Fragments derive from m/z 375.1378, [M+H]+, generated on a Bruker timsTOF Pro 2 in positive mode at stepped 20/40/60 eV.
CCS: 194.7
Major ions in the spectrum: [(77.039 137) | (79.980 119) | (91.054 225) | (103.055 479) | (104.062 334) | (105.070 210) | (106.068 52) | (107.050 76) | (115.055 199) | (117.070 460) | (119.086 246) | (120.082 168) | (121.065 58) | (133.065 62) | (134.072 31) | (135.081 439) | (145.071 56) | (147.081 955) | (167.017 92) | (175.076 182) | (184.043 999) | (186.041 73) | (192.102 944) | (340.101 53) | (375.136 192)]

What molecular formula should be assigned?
C19H22N2O4S
Tentative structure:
CC(NC(=O)COc1ccc2c(c1)CCC2)c1cccc(S(N)(=O)=O)c1
Library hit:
2-(2,3-dihydro-1H-inden-5-yloxy)-N-[1-(3-sulfamoylphenyl)ethyl]acetamide
